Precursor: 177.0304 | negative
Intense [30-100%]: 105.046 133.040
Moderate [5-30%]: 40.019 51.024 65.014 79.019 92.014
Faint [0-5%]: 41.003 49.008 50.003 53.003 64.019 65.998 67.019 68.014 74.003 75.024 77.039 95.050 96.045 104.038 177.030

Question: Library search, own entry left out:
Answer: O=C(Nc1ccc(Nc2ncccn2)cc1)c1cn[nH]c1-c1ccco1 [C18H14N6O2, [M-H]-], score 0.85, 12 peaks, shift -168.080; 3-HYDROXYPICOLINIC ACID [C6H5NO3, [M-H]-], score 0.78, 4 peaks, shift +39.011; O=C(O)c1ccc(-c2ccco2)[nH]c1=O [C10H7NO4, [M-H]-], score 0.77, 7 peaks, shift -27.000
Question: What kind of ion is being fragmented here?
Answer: [M-H]-
Question: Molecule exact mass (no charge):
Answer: 178.0378
Question: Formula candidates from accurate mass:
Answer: C6H8F2N2S (+0.3 ppm), C8H6N2O3 (-0.9 ppm)
Question: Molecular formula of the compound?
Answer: C8H6N2O3
Question: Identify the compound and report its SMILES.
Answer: O=C(O)c1cc(-c2ccco2)[nH]n1
Question: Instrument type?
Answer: Orbitrap ID-X, MSn scans merged into one pseudo-MS2
Question: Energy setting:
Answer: merged NCE 15/20/40/60
